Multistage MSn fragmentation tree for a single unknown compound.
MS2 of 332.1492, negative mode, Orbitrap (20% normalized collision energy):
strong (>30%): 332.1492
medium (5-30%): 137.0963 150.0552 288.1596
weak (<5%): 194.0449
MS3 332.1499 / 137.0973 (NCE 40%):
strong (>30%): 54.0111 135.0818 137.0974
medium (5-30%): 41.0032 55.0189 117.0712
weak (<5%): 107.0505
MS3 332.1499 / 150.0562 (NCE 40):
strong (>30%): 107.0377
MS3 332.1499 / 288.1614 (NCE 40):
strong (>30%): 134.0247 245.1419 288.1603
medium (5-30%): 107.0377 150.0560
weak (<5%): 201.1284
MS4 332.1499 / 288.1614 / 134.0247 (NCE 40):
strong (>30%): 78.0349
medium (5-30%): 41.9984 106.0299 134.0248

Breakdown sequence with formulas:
C18H22NO5-, minus C9H9NO4 gives C9H13O-
C18H22NO5-, minus C10H14O3 gives C8H8NO2-
C18H22NO5-, minus CO2 gives C17H22NO3-, minus C10H18O gives C7H4NO2-
Adduct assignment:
[M-H]-
Provide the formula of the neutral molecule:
C18H23NO5
Structure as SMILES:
CC(=O)Oc1ccc(NC(=O)CCC2CCCCC2)c(C(=O)O)c1
